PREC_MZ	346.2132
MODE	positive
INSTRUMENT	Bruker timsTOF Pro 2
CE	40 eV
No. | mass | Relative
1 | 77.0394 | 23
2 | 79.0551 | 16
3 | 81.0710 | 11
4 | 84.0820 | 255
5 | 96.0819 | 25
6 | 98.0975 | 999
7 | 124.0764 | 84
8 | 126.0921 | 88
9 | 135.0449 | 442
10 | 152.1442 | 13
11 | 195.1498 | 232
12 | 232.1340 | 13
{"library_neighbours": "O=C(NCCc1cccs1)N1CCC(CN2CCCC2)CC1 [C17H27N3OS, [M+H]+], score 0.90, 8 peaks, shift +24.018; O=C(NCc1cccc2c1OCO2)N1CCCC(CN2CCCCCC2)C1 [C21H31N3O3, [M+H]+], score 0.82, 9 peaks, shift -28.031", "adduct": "[M+H]+", "candidate_formulas": "C10H29FN7O3P (+1.7 ppm), C19H27N3O3 (+2.0 ppm), C16H31N3O3S (-7.8 ppm), C17H26F3N3O (+9.1 ppm); 27 CHNOPSFCl formulas within 10 ppm", "formula": "C19H27N3O3", "fragments": "195.1498 C11H19N2O+, 135.0449 C8H7O2+, 126.0921 C7H12NO+, 124.0764 C7H10NO+, 98.0975 C6H12N+, 84.0820 C5H10N+", "diagnostic_ions": "84.0820 = tetrahydropyridinium (piperidine type), 77.0394 = phenyl", "smiles": "O=C(NCc1cccc2c1OCO2)N1CCC(CN2CCCC2)CC1", "name": "N-[(1,3-dioxaindan-4-yl)methyl]-4-[(pyrrolidin-1-yl)methyl]piperidine-1-carboxamide"}
